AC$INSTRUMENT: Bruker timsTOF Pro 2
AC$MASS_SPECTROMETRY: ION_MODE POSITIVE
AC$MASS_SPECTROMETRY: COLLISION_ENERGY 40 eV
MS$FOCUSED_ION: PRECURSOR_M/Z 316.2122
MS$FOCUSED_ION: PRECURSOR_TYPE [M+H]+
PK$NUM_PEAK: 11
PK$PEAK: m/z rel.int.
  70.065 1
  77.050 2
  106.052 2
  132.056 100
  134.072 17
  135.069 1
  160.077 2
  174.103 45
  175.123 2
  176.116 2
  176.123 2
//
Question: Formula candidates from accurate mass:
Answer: C12H25F4N5 (+1.0 ppm), C17H25N5O (-3.1 ppm), C15H30N3O2P (-8.4 ppm), C16H30ClN3O (-8.9 ppm), C20H29NS (+9.1 ppm); 13 CHNOPSFCl formulas within 10 ppm
Question: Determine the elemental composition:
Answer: C17H25N5O
Question: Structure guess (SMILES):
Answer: CC(C)C1C(=O)NCCN1Cc1cnc2c(cnn2C(C)C)c1
